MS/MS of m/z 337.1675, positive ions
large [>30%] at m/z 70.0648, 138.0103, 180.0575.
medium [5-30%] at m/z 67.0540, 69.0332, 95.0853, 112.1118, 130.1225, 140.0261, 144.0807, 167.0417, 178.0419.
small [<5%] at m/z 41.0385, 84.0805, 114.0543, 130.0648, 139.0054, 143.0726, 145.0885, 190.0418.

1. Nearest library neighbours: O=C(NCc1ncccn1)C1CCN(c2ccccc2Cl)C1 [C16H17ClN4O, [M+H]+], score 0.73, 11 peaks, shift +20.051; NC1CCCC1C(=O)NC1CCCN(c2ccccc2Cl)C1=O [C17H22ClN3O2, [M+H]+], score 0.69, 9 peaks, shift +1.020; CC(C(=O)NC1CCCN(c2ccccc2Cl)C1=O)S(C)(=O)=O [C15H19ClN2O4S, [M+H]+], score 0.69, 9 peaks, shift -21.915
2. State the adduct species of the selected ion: [M+H]+
3. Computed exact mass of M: 336.1605
4. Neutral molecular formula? C18H25ClN2O2
5. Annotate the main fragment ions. 180.0575 C10H11ClN+, 178.0419 C10H9ClN+, 138.0103 C7H5ClN+, 130.1225 C7H16NO+, 112.1118 C7H14N+, 95.0853 C7H11+, 70.0648 C4H8N+, 69.0332 C4H5O+
6. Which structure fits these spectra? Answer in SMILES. CC(O)CC1CCCN1C(=O)C1CCN(c2ccccc2Cl)C1
7. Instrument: Orbitrap ID-X
8. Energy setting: NCE 60
